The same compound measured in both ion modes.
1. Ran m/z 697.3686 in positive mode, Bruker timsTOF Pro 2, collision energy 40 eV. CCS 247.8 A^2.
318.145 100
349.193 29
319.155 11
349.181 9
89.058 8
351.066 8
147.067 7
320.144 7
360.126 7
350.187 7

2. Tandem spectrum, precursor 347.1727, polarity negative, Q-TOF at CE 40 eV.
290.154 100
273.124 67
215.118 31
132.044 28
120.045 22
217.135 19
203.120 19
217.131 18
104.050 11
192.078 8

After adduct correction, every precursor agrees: 348.1807 from 697.3686 as [2M+H]+, 348.1800 from 347.1727 as [M-H]-.
Question: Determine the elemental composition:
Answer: C17H24N4O4
Question: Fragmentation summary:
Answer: from the [2M+H]+ precursor, 318.145 C16H20N3O4+
Question: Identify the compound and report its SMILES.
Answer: CNC(=O)NC(=O)CNc1cccc(C(=O)N2CCCC(CO)C2)c1
